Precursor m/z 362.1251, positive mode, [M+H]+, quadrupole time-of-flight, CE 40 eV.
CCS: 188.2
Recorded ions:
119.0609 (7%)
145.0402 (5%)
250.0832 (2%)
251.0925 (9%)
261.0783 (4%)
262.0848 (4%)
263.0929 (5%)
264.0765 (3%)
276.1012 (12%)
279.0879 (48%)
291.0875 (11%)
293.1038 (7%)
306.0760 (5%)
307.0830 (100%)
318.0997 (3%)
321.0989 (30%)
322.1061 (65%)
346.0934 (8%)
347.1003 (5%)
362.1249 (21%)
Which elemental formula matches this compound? C19H15N5O3
Which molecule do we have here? 2-{8,9-dimethoxy-5-oxo-2-phenyl-5H,6H-[1,2,4]triazolo[1,5-c]quinazolin-6-yl}acetonitrile
SMILES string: COc1cc2c(cc1OC)n(CC#N)c(=O)n1nc(-c3ccccc3)nc21
